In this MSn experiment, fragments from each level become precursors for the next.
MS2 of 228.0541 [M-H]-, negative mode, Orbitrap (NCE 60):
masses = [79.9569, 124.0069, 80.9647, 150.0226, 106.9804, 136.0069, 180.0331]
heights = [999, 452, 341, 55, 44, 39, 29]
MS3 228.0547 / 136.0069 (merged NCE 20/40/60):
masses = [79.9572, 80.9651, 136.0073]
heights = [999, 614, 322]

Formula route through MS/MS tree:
C6H14NO6S-, minus C3H8O3 gives C3H6NO3S-
{"formula": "C6H15NO6S", "class": "Organosulfonic acids and derivatives", "smiles": "C(O)C(CO)(CO)NCCS(=O)(=O)O", "name": "TES"}
